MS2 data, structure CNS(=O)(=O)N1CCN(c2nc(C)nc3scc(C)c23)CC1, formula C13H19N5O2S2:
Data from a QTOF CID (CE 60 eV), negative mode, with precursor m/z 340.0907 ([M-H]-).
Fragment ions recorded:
64.970 (83, HO2S-), 93.997 (204, CH4NO2S-), 135.024 (22), 137.017 (65), 162.010 (23), 163.031 (21), 163.033 (24, C8H7N2S-), 176.035 (35), 177.047 (30), 178.044 (999, C8H8N3S-), 183.011 (24), 204.057 (60)
